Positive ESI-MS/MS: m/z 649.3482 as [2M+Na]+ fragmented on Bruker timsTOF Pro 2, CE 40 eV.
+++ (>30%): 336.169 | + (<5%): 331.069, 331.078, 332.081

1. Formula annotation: C18H23N3O2
